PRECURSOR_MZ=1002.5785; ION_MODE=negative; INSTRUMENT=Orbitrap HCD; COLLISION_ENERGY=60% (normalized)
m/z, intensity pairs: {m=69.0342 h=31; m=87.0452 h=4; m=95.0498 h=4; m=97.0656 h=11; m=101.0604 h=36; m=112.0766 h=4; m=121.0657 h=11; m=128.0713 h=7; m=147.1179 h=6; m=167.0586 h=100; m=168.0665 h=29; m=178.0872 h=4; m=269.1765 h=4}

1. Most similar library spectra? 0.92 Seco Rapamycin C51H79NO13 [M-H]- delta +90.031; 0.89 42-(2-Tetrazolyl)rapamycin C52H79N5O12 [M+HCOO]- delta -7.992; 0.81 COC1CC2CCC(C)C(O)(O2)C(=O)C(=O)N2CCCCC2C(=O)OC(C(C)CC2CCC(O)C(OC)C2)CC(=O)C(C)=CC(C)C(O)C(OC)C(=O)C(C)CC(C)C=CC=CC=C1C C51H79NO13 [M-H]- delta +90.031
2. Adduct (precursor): [M+HCOO]-
3. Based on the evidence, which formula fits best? C53H83NO14
4. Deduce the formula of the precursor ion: C54H84NO16-
5. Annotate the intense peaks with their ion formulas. 101.0604 C5H9O2-, 97.0656 C6H9O-, 69.0342 C4H5O-
6. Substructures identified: lactone; lactam; ketone; alcohol; methoxy; piperidine
7. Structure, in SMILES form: COC1CC2CCC(C)C(O)(O2)C(=O)C(=O)N2CCCCC2C(=O)OC(C(C)CC2CCC(OCCO)C(OC)C2)CC(=O)C(C)C=C(C)C(O)C(OC)C(=O)C(C)CC(C)C=CC=CC=C1C
8. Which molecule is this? 001, RAD
